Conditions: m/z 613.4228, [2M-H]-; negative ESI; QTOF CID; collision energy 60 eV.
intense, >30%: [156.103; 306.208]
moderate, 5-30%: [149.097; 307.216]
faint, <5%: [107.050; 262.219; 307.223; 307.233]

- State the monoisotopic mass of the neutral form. 307.2147
- What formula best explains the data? C18H29NO3
- Interpreted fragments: 306.208 C18H28NO3-, 156.103 C8H14NO2-, 149.097 C10H13O-
- Report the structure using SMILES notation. CC(C)=CC1C(C(=O)N2CCCC(CCC(=O)O)C2)C1(C)C
- Identity: 3-{1-[2,2-dimethyl-3-(2-methylprop-1-en-1-yl)cyclopropanecarbonyl]piperidin-3-yl}propanoic acid
